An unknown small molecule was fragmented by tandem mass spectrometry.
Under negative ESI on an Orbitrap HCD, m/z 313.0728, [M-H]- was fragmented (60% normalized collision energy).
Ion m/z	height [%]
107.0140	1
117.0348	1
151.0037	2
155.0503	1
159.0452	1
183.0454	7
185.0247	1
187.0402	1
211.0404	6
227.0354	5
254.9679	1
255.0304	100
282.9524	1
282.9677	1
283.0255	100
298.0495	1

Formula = C17H14O6
Class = Phenylpropanoids and polyketides > Flavonoids
Smiles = COc1cc(O)c2c(=O)c(OC)c(-c3ccc(O)cc3)oc2c1
Name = Kumatakenin
Reported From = Glycyrrhiza glabra, Chiliadenus iphionoides, Glycyrrhiza aspera and 41 more
